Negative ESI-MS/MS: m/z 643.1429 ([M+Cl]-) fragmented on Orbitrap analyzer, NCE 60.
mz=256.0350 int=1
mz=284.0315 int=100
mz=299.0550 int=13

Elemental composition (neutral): C28H32O15. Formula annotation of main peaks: 299.0550 C16H11O6-. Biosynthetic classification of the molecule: Shikimates and Phenylpropanoids; Flavonoids; Flavones. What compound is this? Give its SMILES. COc1ccc(-c2cc(=O)c3c(O)cc(OC4OC(COC5OC(C)C(O)C(O)C5O)C(O)C(O)C4O)cc3o2)cc1O. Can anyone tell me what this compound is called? diosmin. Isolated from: Citrus reticulata, Citrus deliciosa and 19 more.
